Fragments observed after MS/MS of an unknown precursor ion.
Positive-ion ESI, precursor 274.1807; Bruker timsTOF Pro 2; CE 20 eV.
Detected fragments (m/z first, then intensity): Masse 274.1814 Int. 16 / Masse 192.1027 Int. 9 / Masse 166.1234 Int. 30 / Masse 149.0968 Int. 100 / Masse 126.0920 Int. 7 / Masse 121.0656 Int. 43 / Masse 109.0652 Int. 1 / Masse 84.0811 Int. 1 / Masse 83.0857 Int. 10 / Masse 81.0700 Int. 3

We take [M+H-H2O]+, so the intact neutral weighs 274.1807 + 17.0033 = 291.1840 Da.
9 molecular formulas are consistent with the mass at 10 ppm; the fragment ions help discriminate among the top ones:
C17H25NO3 +1.9 ppm, 100%
C11H26N5O2P +5.4 ppm, 96%
C10H22FN7O2 +7.2 ppm, 96%
Fragment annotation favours C17H25NO3, with a +1.9 ppm error and RDBE of 6.
Going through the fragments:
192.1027 C11H14NO2+, loss of C6H10
166.1234 C10H16NO+, loss of C7H8O
149.0968 C10H13O+, loss of C7H11NO
121.0656 C8H9O+, loss of C9H15NO
83.0857 C6H11+, loss of C11H13NO2
Fragmentation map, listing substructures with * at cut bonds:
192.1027 *C(=O)NC(C)Cc1cccc(OC)c1
166.1234 *NC(C)Cc1cccc(OC)c1
149.0968 *C(C)Cc1cccc(OC)c1
121.0656 *Cc1cccc(OC)c1
Identified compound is 2-(1-hydroxycyclopentyl)-N-[1-(3-methoxyphenyl)propan-2-yl]acetamide; C17H25NO3; COc1cccc(CC(C)NC(=O)CC2(O)CCCC2)c1
